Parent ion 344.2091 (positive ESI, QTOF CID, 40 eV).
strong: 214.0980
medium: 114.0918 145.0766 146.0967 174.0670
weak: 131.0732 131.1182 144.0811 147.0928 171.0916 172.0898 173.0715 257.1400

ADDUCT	[M+H]+
FORMULA	C18H25N5O2
SMILES	Cc1ccc(-n2nc(NC(=O)NCCN3CCOCC3)cc2C)cc1
